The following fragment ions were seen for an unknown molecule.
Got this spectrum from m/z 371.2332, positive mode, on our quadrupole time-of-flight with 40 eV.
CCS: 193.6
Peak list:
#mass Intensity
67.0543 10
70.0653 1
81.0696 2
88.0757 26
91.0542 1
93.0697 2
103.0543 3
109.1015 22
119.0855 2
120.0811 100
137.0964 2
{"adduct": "[M+H]+", "neutral_mass": "370.2256", "precursor_ion": "C22H31N2O3+", "fragments": "120.0811 C8H10N+, 109.1015 C8H13+, 103.0543 C8H7+, 88.0757 C4H10NO+, 67.0543 C5H7+", "diagnostic_ions": "120.0811 = phenylalanine immonium", "formula": "C22H30N2O3", "rdbe": "9", "groups": "amide, benzene ring, morpholine", "smiles": "O=C(NC(Cc1ccccc1)C(=O)N1CCOCC1)C1CCC2CC2CC1", "name": "N-[1-(morpholin-4-yl)-1-oxo-3-phenylpropan-2-yl]bicyclo[5.1.0]octane-4-carboxamide"}
